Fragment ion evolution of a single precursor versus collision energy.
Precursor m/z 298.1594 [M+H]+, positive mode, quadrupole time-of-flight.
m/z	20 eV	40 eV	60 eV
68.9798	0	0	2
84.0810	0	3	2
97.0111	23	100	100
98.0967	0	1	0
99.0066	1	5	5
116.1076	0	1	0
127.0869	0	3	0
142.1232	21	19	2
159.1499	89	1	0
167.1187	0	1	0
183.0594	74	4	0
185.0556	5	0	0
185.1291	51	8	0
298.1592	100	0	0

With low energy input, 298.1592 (C14H24N3O2S+) is the prominent product ion; with high energy input, 97.0111 (C5H5S+) is.
- Which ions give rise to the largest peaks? 185.1291 C9H17N2O2+; 183.0594 C8H11N2OS+; 159.1499 C8H19N2O+; 142.1232 C8H16NO+; 97.0111 C5H5S+
- What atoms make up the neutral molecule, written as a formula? C14H23N3O2S
- Can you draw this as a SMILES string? CC1CN(CCNC(=O)NCc2cccs2)CC(C)O1
- Name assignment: 1-[2-(2,6-dimethylmorpholin-4-yl)ethyl]-3-[(thiophen-2-yl)methyl]urea
